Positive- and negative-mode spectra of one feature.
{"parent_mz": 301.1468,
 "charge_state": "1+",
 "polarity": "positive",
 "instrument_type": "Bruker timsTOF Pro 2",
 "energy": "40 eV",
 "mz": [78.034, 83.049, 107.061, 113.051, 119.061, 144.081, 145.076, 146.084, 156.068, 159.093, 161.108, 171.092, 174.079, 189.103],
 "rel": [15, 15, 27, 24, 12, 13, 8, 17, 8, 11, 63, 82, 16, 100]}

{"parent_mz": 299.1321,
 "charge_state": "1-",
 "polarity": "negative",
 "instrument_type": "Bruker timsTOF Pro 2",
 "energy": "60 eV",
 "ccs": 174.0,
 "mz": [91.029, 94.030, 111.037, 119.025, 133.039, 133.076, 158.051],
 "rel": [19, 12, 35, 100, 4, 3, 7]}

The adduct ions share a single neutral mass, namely 300.1395 from 301.1468 as [M+H]+, 300.1394 from 299.1321 as [M-H]-.
FORMULA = C16H17FN4O
FRAGMENTS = from the [M+H]+ precursor, 189.103 C11H13N2O+; 171.092 C11H11N2+; 161.108 C10H13N2+; 113.051 C5H6FN2+; 107.061 C6H7N2+
SMILES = CC1CN(c2ccccn2)CC1C(=O)Nc1ccncc1F
